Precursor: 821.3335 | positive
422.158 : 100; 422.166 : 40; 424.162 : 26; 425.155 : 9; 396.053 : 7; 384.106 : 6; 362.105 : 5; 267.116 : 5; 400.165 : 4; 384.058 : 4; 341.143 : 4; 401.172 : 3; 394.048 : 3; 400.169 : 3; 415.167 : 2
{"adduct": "[2M+Na]+", "formula": "C22H26ClN3O2", "groups": "amide; tertiary amine; benzene ring; piperidine; pyrrolidine; aryl chloride", "smiles": "O=C(C1CC12CCN(Cc1cc(-c3ccc(Cl)cc3)no1)CC2)N1CCCC1", "instrument": "Bruker timsTOF Pro 2", "collision_energy": "40 eV"}
